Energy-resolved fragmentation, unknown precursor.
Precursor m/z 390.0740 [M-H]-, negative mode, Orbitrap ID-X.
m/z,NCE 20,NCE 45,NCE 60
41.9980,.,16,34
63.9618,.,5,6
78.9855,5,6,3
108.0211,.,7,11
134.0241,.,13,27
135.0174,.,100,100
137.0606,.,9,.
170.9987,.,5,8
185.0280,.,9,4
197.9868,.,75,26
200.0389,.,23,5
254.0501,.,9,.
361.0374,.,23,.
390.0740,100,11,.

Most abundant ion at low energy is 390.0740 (C15H15F3N3O4S-); at high energy it is 135.0174 (C4H2F3N2-).
1. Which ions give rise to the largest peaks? 361.0374 C13H10F3N3O4S-, 200.0389 C8H10NO3S-, 197.9868 C7H4NO4S-, 135.0174 C4H2F3N2-, 41.9980 CNO-
2. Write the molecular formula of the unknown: C15H16F3N3O4S
3. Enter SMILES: O=C(NS(=O)(=O)c1cccc(OCC)c1)C(C)n1ccc(C(F)(F)F)n1
